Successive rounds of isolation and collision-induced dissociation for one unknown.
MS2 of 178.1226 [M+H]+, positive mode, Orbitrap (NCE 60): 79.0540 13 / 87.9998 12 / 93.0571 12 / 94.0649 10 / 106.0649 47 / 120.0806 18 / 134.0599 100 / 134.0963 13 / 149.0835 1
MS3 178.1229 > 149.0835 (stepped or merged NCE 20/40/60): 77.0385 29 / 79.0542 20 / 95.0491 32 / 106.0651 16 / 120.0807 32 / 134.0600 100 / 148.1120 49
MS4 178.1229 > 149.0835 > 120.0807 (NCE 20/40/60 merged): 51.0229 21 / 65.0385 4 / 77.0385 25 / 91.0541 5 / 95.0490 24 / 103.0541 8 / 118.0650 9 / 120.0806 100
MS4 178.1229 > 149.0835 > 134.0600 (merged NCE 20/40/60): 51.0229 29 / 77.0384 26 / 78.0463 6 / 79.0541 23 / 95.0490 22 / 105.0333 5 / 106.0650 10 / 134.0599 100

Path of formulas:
C11H16NO+ -(C2H5)-> C9H11NO+ -(CHO)-> C8H10N+
C11H16NO+ -(C2H5)-> C9H11NO+ -(CH3)-> C8H8NO+
Question: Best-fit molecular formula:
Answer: C11H15NO
Question: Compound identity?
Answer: 4-(Diethylamino)benzaldehyde
Question: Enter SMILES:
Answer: c1(C=O)ccc(N(CC)CC)cc1
